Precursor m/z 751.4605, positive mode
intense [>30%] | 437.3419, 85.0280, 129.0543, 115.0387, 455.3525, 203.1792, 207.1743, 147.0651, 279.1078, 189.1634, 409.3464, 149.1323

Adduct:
[M+H]+
neutral_monoisotopic_mass:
750.4554
Chemical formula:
C41H66O12
Formula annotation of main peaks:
455.3525 C30H47O3+, 437.3419 C30H45O2+, 207.1743 C14H23O+, 203.1792 C15H23+, 147.0651 C6H11O4+, 129.0543 C6H9O3+, 115.0387 C5H7O3+, 85.0280 C4H5O2+
What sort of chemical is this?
Triterpenoids
Structural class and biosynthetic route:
Terpenoids > Triterpenoids > Oleanane triterpenoids
Any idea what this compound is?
alpha-Hederin
Output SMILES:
C1CC2C(C)(CO)C(OC3OCC(O)C(O)C3OC3OC(C)C(O)C(O)C3O)CCC2(C)C2CC=C3C4CC(C)(C)CCC4(C(=O)O)CCC3(C)C12C
Which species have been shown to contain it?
Hedera helix, Kalopanax septemlobus and 25 more
Instrument:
Orbitrap ID-X, MSn scans merged into one pseudo-MS2
Which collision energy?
stepped or merged NCE 15/20/40/60
